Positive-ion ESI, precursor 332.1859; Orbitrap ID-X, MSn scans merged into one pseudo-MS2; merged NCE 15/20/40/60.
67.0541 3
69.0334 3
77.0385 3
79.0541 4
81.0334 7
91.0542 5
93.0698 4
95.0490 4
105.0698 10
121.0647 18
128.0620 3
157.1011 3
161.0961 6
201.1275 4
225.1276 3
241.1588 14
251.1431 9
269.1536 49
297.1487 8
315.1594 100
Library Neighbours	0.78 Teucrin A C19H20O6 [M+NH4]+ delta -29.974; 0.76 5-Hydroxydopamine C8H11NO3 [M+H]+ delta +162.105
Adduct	[M+NH4]+
Candidate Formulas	C19H22O4 (+0.8 ppm), C14H25F3O2S (-2.1 ppm), C16H23FO5 (-2.8 ppm), C13H23N4O3P (+4.1 ppm); 18 CHNOPSFCl formulas within 5 ppm
Formula	C19H22O4
Precursor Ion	C19H26NO4+
Fragments	315.1594 C19H23O4+, 297.1487 C19H21O3+, 269.1536 C18H21O2+, 251.1431 C18H19O+, 241.1588 C17H21O+, 121.0647 C8H9O+, 105.0698 C8H9+, 81.0334 C5H5O+
Class	Diterpenoids
Groups	ketone; furan
Name	cis-Dehydrocrotonin
Smiles	CC1=CC(=O)CC2C1CCC(C)C21COC(c2ccoc2)C1=O
